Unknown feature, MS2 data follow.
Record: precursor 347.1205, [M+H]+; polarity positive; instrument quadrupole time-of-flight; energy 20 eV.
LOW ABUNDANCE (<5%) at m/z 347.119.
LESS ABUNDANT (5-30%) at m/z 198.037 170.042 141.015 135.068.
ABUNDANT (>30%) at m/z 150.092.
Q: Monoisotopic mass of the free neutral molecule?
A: 346.1129
Q: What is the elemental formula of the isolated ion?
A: C18H17F2N2O3+
Q: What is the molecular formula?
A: C18H16F2N2O3
Q: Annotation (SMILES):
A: CN(C(=O)CNC(=O)c1ccc(F)c(F)c1)c1ccc2c(c1)CCO2
Q: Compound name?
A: 2-[(3,4-difluorophenyl)formamido]-N-(2,3-dihydro-1-benzofuran-5-yl)-N-methylacetamide
